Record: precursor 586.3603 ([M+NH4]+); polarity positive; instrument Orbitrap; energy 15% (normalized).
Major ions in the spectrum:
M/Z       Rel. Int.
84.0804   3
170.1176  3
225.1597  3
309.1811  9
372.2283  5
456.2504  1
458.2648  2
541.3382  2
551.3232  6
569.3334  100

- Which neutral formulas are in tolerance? C31H44N4O6 (+0.7 ppm), C27H49FO11 (+1.0 ppm), C23H48F4N4O5S (-3.0 ppm), C28H51Cl2F5O (+4.9 ppm), C29H43F3N4O4 (+5.0 ppm); 121 CHNOPSFCl formulas within 5 ppm
- Formula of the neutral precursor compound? C31H44N4O6
- Assigned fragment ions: 569.3334 C31H45N4O6+; 551.3232 C31H43N4O5+
- Neutral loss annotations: H3N (ammonia from the adduct) to 569.3334
- SMILES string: CC(C)CC1NC(=O)C(Cc2ccccc2)NC(=O)C(CCCCCC(=O)C2CO2)NC(=O)C2CCCCN2C1=O
